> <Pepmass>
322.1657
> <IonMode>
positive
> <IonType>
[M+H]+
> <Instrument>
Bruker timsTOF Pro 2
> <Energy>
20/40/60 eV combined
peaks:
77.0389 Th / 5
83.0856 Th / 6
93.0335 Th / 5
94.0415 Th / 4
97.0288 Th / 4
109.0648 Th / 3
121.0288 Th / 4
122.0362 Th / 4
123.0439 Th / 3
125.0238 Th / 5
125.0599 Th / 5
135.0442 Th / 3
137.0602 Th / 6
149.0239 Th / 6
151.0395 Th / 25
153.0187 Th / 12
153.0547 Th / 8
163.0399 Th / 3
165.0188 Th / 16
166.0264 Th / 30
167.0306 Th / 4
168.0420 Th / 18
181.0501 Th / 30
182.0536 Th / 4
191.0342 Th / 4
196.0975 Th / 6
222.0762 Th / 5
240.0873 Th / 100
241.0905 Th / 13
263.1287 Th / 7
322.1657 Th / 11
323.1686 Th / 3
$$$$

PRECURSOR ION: C17H24NO5+
FORMULA: C17H23NO5
SMILES: CNC(=O)COc1ccc(C(=O)OC2CCCCC2)cc1OC
